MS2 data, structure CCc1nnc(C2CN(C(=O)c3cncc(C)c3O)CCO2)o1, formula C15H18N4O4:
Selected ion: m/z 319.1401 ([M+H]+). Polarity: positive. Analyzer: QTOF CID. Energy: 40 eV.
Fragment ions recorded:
strong (>30%): 136.0401
medium (5-30%): 86.0614 92.0508 108.0453 135.0561 155.0823 179.0823 184.1091
weak (<5%): 99.0562 113.0719 128.0828
